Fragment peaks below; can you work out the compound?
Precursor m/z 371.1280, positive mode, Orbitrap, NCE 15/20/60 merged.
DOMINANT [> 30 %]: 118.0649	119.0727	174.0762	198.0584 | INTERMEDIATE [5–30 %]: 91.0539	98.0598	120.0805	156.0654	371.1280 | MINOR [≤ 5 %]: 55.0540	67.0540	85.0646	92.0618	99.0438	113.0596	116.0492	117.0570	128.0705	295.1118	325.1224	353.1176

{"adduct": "[M+H]+", "formula": "C16H22N2O6S", "smiles": "CC(NC(=O)C1(C(=O)O)CCOCC1)c1cccc(NS(C)(=O)=O)c1"}
